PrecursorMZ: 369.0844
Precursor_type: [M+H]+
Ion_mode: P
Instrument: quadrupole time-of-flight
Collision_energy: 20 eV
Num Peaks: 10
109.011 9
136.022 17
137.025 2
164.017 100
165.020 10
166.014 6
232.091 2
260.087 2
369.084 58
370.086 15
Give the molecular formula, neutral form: C18H16N4OS2
Structure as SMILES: Cc1cccc(-c2nnc(SCc3coc(-c4cccs4)n3)n2C)c1
Molecule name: 4-methyl-3-(3-methylphenyl)-5-({[2-(thiophen-2-yl)-1,3-oxazol-4-yl]methyl}sulfanyl)-4H-1,2,4-triazole
